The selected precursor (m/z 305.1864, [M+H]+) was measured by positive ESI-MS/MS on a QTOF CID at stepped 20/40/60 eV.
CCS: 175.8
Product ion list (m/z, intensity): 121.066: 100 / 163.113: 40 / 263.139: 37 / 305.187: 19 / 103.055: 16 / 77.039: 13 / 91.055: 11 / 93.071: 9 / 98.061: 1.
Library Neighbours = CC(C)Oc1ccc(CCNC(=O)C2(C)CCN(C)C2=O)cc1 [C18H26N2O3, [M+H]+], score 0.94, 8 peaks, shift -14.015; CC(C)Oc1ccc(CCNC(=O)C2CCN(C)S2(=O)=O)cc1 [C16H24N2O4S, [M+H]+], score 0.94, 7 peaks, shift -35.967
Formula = C17H24N2O3
Diagnostic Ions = 91.055 = benzyl/tropylium; 77.039 = phenyl
Rdbe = 7
Smiles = CC(C)Oc1ccc(CCNC(=O)C2(C)CCNC2=O)cc1
